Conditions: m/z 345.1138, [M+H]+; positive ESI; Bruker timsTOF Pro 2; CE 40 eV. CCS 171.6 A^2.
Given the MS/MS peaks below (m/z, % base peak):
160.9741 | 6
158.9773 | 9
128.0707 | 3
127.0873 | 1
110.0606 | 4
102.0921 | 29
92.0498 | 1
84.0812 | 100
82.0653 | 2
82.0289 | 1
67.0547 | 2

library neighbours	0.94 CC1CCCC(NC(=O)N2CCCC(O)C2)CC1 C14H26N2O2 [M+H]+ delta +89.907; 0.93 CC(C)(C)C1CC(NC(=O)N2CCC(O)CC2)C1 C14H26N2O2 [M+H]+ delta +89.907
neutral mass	344.1058
formula	C16H22Cl2N2O2
fragments	128.0707 C6H10NO2+, 110.0606 C6H8NO+, 102.0921 C5H12NO+, 84.0812 C5H10N+
diagnostic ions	84.0812 = tetrahydropyridinium (piperidine type)
smiles	C1CCC(O)CN1C(=O)NCC(C)(C)c1ccc(Cl)c(Cl)c1
name	N-[2-(3,4-dichlorophenyl)-2-methylpropyl]-3-hydroxypiperidine-1-carboxamide
